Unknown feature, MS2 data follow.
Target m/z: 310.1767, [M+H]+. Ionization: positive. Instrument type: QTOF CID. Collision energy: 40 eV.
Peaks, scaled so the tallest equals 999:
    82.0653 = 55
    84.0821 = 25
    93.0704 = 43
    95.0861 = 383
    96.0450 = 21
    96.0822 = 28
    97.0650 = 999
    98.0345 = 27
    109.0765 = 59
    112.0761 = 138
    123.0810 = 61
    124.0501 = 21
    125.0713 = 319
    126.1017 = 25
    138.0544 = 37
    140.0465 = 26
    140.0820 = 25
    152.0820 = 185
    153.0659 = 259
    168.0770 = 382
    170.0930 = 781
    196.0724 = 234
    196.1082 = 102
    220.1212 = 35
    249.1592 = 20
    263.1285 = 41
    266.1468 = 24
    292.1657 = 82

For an [M+H]+ ion, the uncharged species has mass 310.1767 - 1.0073 = 309.1694 Da.
21 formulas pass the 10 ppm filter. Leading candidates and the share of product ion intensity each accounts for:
C15H23N3O4 +1.8 ppm, 98%
C13H25F2N3OS +2.5 ppm, 85%
C13H20FN7O -6.2 ppm, 90%
A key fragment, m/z 140.0465, matches C5H6N3O2+ derived from C15H23N3O4 and has no counterpart in C13H20FN7O.
In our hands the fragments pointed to C15H23N3O4: +1.8 ppm, RDBE 6.
Key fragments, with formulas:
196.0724 C8H10N3O3+, loss of C7H14O
170.0930 C7H12N3O2+, loss of C8H12O2
168.0770 C7H10N3O2+, loss of C8H14O2
153.0659 C7H9N2O2+, loss of C8H15NO2
125.0713 C6H9N2O+, loss of C9H15NO3
97.0650 C6H9O+, loss of C9H15N3O3
95.0861 C7H11+, loss of C8H13N3O4
Here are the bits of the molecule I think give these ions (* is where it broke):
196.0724 *C(=O)N1CCC(c2n[nH]c(=O)o2)CC1
170.0930 *N1CCC(c2n[nH]c(=O)o2)CC1
168.0770 *N1CCC(c2n[nH]c(=O)o2)CC1
153.0659 *CCC(CC*)c1n[nH]c(=O)o1
Output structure CC1OC(C)C(C(=O)N2CCC(c3n[nH]c(=O)o3)CC2)C1C, formula C15H23N3O4.
